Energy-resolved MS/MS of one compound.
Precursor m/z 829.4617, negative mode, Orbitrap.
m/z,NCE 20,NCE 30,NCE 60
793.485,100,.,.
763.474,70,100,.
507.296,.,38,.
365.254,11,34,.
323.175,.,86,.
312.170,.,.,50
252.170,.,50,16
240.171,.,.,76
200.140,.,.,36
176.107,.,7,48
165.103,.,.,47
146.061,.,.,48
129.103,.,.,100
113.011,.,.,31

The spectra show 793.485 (C43H65N6O8-) as the strongest signal at low energy, with 129.103 (C6H13N2O-) taking its place at high energy.
Question: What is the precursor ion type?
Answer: [M+Cl]-
Question: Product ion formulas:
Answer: 793.485 C43H65N6O8-; 763.474 C42H63N6O7-; 240.171 C12H22N3O2-; 200.140 C9H18N3O2-; 176.107 C11H14NO-; 165.103 C9H13N2O-; 146.061 C9H8NO-; 129.103 C6H13N2O-
Question: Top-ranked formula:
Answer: C43H66N6O8
Question: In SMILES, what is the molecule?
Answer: CCN(CC)CCCCC(NC(=O)C(CC(C)C)NC(=O)C(C)NC(=O)C(Cc1ccccc1)NC(=O)c1ccc(C(C)(C)C)cc1)C(=O)NC(CO)C(=O)OC
